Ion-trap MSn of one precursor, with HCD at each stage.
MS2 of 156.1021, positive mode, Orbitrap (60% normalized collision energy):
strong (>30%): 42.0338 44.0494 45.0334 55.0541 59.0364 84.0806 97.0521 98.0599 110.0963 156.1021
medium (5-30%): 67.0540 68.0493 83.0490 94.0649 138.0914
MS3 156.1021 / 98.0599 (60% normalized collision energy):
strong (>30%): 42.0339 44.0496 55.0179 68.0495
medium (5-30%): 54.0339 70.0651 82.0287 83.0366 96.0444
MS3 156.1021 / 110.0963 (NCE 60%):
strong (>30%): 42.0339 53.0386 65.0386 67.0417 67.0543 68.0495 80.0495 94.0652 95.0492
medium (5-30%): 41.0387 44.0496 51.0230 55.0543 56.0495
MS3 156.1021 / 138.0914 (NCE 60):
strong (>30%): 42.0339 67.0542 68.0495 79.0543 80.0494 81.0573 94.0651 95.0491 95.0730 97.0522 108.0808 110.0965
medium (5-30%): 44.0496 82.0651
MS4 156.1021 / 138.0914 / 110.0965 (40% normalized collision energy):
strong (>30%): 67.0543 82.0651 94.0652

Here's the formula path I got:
C8H14NO2+, minus C3H6O gives C5H8NO+
C8H14NO2+, minus CH2O2 gives C7H12N+
C8H14NO2+, minus H2O gives C8H12NO+, minus CO gives C7H12N+
ADDUCT	[M+H]+
FORMULA	C8H13NO2
NP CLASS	Alkaloids / Ornithine alkaloids
NAME	Scopine
SMILES	CN1C2CC(O)CC1C1OC12
